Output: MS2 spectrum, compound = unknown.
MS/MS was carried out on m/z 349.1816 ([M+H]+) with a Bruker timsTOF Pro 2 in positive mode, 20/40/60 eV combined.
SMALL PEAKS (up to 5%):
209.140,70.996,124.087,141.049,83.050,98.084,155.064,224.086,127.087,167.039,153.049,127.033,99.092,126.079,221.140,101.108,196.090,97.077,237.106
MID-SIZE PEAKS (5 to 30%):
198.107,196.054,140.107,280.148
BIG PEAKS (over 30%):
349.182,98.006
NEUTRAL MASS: 348.1732
PRECURSOR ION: C16H25N6OS+
FRAGMENTS: 198.107 C9H16N3S+; 196.054 C8H10N3OS+; 98.006 C4H4NS+
FORMULA: C16H24N6OS
RDBE: 8
GROUPS: amide; tertiary amine; thiazole
SMILES: CC(C)C(C(=O)N1CCCN(Cc2cscn2)CC1)n1cncn1
NAME: 3-methyl-1-{4-[(1,3-thiazol-4-yl)methyl]-1,4-diazepan-1-yl}-2-(1H-1,2,4-triazol-1-yl)butan-1-one
